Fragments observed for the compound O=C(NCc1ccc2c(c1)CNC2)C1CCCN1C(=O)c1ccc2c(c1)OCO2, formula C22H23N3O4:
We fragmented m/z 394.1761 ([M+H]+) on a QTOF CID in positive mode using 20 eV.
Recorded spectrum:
over 30% at m/z 218.082 [C12H12NO3+] / 246.077 [C13H12NO4+].
5 to 30% at m/z 149.024 [C8H5O3+] / 394.176 [C22H24N3O4+].
up to 5% at m/z 132.081 [C9H10N+].
CCS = 189.3
